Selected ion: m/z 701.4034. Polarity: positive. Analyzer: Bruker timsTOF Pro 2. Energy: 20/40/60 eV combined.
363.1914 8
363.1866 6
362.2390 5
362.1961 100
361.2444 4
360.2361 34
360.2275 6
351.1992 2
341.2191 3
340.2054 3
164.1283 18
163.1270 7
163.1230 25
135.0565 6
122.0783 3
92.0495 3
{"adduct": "[2M+Na]+", "formula": "C19H25N5O", "precursor_ion": "C38H50N10NaO2+", "fragments": "362.1961 C19H25N5NaO+, 163.1230 C10H15N2+, 135.0565 C7H7N2O+", "groups": "amide; tertiary amine; pyridine; pyrrolidine", "smiles": "CNc1ccc(C(=O)N(C)CC2CCN(C)C2c2cccnc2)cn1"}
